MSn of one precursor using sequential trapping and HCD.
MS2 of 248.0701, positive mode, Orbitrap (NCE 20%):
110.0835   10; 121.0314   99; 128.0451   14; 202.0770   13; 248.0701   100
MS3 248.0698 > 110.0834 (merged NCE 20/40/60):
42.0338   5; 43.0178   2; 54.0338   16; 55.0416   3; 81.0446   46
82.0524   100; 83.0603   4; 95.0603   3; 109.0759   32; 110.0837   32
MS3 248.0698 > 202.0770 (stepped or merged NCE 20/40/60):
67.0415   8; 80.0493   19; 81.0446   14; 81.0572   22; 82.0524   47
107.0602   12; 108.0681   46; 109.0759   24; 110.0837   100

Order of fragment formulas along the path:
C8H14N3O4S+ -(C2H4NO4S)-> C6H10N2+
C8H14N3O4S+ -(NO2)-> C8H14N2O2S+
Name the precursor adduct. [M+H]+. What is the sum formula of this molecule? C8H13N3O4S. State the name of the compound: tinidazole. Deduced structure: O=[N+]([O-])c1cnc(C)n1CCS(=O)(=O)CC.
